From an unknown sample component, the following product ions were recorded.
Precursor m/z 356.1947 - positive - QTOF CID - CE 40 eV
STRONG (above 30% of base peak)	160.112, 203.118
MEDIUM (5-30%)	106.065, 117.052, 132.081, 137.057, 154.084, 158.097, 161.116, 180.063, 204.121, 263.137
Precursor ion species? [M+H]+. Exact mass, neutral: 355.1871. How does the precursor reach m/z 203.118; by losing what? C6H10F3N. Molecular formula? C18H24F3N3O. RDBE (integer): 7. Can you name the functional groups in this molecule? aniline nitrogen, urea, benzene ring, piperidine, trifluoromethyl. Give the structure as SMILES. O=C(NC1CCN(c2ccccc2)CC1)N1CCCC(C(F)(F)F)C1.
